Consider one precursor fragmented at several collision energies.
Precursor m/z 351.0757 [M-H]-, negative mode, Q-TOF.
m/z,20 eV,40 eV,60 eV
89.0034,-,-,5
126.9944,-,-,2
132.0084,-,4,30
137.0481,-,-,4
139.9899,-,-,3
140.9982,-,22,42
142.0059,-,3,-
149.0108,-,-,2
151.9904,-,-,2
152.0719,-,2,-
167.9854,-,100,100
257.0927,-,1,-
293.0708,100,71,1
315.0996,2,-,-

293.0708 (C14H14ClN2O3-) dominates at low energy and 167.9854 (C7H3ClNO2-) at high energy.
Formula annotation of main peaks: 293.0708 C14H14ClN2O3-; 167.9854 C7H3ClNO2-; 132.0084 C7H2NO2-. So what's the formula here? C16H17ClN2O5. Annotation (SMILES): Cc1noc(C)c1C(C)C(=O)Nc1ccc(OCC(=O)O)c(Cl)c1.
